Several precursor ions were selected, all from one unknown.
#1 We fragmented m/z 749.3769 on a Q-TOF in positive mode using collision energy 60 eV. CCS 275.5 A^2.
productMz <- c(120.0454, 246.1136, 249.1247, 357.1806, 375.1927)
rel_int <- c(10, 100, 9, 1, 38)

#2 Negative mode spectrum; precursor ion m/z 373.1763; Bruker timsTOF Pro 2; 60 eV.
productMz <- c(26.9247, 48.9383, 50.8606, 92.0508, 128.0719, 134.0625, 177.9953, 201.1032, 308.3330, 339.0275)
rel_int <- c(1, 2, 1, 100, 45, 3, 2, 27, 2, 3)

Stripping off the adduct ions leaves 374.1848 from 749.3769 as [2M+H]+, 374.1836 from 373.1763 as [M-H]-.
FORMULA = C20H26N2O5
FRAGMENTS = from the [2M+H]+ precursor, 375.1927 C20H27N2O5+; 249.1247 C13H17N2O3+; 246.1136 C14H16NO3+; 120.0454 C7H6NO+
SMILES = CC1CC(C(=O)Nc2ccc(C(=O)N3CCC(C(=O)O)CC3)cc2)CCO1
NAME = 1-[4-(2-methyloxane-4-amido)benzoyl]piperidine-4-carboxylic acid
